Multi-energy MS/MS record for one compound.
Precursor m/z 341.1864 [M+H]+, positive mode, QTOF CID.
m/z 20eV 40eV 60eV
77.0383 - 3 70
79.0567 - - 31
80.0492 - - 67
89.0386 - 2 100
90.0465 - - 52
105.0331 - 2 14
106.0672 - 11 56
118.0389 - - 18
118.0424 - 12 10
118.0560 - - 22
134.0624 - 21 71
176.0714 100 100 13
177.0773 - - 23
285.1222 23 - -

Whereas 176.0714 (C10H10NO2+) is the most intense fragment under gentle conditions, 89.0386 (C7H5+) prevails under harsh ones.
Molecular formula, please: C20H24N2O3
Putative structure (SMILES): CC(=O)NCc1ccc(C(=O)Nc2cc(C(C)(C)C)ccc2O)cc1
